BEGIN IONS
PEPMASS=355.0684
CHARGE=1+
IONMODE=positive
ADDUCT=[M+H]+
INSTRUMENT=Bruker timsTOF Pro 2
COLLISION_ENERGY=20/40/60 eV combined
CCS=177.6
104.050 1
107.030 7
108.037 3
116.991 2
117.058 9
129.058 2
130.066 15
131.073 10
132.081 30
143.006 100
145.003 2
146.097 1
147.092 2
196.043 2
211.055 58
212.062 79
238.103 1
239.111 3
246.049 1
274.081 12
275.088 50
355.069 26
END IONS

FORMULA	C16H16ClFN2O2S
SMILES	NS(=O)(=O)c1ccc2c(c1)N(Cc1cccc(Cl)c1F)CCC2
